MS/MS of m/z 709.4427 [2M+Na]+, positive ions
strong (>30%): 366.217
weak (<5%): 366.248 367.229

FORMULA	C20H29N3O2
PRECURSOR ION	C40H58N6NaO4+
INSTRUMENT	Bruker timsTOF Pro 2
COLLISION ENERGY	40 eV
CCS	263.9
